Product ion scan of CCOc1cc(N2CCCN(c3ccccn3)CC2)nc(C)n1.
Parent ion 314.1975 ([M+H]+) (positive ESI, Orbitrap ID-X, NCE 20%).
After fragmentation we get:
m/e, abundance
135.0912, 111
192.1127, 28
194.1283, 67
286.1659, 23
314.1974, 1000
